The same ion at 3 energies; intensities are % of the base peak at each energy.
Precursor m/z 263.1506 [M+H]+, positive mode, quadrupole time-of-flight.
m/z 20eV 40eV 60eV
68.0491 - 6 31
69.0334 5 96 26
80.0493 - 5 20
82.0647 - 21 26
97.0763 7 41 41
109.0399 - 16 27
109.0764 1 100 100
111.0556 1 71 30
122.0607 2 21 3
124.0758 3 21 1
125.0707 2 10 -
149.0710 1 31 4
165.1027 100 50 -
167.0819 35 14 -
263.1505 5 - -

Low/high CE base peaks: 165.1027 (C9H13N2O+) / 109.0764 (C6H9N2+).
Q: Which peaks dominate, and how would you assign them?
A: 167.0819 C8H11N2O2+; 165.1027 C9H13N2O+; 149.0710 C8H9N2O+; 125.0707 C6H9N2O+; 111.0556 C5H7N2O+; 109.0764 C6H9N2+; 109.0399 C5H5N2O+; 97.0763 C5H9N2+
Q: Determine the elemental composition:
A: C13H18N4O2
Q: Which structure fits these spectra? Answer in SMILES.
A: Cc1cc(C)n(CC(C)C(=O)Nc2cc(C)on2)n1
Q: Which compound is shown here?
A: 3-(3,5-dimethyl-1H-pyrazol-1-yl)-2-methyl-N-(5-methyl-1,2-oxazol-3-yl)propanamide
